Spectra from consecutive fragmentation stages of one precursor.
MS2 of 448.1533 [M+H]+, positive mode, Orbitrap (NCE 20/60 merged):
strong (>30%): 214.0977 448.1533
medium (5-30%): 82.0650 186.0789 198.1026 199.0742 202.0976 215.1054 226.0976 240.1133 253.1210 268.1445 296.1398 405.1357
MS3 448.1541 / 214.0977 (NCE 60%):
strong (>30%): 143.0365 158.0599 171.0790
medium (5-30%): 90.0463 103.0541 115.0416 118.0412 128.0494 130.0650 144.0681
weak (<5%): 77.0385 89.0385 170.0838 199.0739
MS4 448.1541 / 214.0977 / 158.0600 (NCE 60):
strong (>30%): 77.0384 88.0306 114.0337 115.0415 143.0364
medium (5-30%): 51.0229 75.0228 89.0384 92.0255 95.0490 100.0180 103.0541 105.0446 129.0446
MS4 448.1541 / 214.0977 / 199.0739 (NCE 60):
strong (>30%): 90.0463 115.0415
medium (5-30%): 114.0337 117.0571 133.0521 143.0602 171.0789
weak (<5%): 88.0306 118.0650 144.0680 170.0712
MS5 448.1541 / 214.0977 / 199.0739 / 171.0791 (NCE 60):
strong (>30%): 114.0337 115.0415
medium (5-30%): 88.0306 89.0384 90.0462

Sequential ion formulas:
C24H23ClN5O2+, minus C12H11ClN2O gives C12H12N3O+, minus C2H4N2 gives C10H8NO+
C24H23ClN5O2+, minus C12H11ClN2O gives C12H12N3O+, minus CH3 gives C11H9N3O+, minus CO gives C10H9N3+
- Formula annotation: C24H22ClN5O2
- Connectivity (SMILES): COc1ccc(-c2cc(N3CCC(C(=O)Nc4cc(Cl)ccc4C#N)CC3)ncn2)cc1
- Name: N-(5-chloro-2-cyanophenyl)-1-(6-(4-methoxyphenyl)pyrimidin-4-yl)piperidine-4-carboxamide
